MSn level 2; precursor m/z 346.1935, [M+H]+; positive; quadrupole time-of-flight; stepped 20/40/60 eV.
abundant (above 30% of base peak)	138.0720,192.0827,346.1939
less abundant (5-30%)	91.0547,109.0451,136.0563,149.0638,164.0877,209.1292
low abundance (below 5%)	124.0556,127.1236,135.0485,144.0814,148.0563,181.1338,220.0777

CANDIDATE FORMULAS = C10H27N5O8 (+0.8 ppm), C19H24FN3O2 (+2.8 ppm), C10H28ClN7O4 (-8.4 ppm); 39 CHNOPSFCl formulas within 10 ppm
FORMULA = C19H24FN3O2
PRECURSOR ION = C19H25FN3O2+
SMILES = O=C1CC(c2nc(CCC(C)(C)C)no2)CN1c1ccc(C)cc1F
NAME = 4-[3-(3,3-dimethylbutyl)-1,2,4-oxadiazol-5-yl]-1-(2-fluoro-4-methylphenyl)pyrrolidin-2-one
